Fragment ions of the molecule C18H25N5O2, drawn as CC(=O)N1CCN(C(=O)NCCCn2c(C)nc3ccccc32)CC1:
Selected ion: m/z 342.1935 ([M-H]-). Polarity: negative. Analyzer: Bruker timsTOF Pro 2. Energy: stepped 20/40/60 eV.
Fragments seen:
**TALL (>30%)** 127.087 [C6H11N2O-]; 342.195 [C18H24N5O2-]; 214.096
**MEDIUM (5-30%)** 131.060 [C8H7N2-]
Ion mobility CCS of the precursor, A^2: 190.1
